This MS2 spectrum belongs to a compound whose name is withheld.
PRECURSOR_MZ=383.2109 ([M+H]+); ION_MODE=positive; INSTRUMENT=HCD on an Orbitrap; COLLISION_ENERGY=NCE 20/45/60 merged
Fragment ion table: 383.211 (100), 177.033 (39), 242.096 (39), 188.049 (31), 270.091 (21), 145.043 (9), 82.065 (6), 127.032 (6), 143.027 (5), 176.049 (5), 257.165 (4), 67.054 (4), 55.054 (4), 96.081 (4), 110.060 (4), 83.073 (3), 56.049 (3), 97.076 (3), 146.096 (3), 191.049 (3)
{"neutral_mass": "382.2039", "precursor_ion": "C18H31N4O3S+", "fragments": "270.091 C11H16N3O3S+, 242.096 C10H16N3O2S+, 188.049 C6H10N3O2S+, 176.049 C5H10N3O2S+, 145.043 C5H9N2OS+, 143.027 C5H7N2OS+, 82.065 C5H8N+, 67.054 C5H7+", "formula": "C18H30N4O3S", "rdbe": "6", "groups": "amide; sulfonamide; piperidine; imidazole", "smiles": "CCn1cnc(S(=O)(=O)N2CCC(C(=O)NC3CCCCCC3)CC2)c1"}
